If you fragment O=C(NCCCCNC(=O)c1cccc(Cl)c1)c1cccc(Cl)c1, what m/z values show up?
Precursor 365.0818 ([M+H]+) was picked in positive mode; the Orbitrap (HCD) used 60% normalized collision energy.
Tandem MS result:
# m/z	relative abundance (%)
72.0803	11
129.0097	13
138.9940	100
139.0053	13
